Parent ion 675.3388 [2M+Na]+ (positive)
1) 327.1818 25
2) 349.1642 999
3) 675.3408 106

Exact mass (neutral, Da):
326.1743
Give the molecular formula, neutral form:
C18H22N4O2
Which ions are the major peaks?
349.1642 C18H22N4NaO2+
MS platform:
Bruker timsTOF Pro 2
Collision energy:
20 eV
CCS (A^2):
251.6
